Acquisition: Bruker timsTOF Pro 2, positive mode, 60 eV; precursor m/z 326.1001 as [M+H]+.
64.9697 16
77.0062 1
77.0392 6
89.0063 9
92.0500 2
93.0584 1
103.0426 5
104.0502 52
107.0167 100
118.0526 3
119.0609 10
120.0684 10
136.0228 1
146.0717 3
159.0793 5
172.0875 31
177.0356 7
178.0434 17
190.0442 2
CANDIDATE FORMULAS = C8H16ClF4N5O2 (-0.1 ppm), C14H19N3O2S2 (+2.9 ppm), C10H15F3N5O2P (+3.9 ppm), C14H16FN3O3S (+9.8 ppm); 63 CHNOPSFCl formulas within 10 ppm
FORMULA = C14H19N3O2S2
FRAGMENTS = 178.0434 C8H8N3S+, 107.0167 C3H7O2S+, 89.0063 C3H5OS+, 77.0392 C6H5+, 64.9697 HO2S+
DIAGNOSTIC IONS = 77.0392 = phenyl
RDBE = 7
SMILES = CC(C)S(=O)(=O)CCCSc1nnc(-c2ccccc2)[nH]1
